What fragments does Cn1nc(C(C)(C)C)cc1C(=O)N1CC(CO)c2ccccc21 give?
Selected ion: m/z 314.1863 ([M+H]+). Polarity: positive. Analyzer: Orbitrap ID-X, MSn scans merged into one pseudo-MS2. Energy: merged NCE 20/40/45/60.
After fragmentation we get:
54.034,27 C3H4N+|77.039,15 C6H5+|89.038,18 C7H5+|90.046,14 C7H6+
109.040,100 C5H5N2O+|117.057,40 C8H7N+|121.076,17 C7H9N2+|132.044,27 C8H6NO+
132.081,77 C9H10N+|165.102,58 C9H13N2O+|258.124,60 C14H16N3O2+|314.187,52 C18H24N3O2+
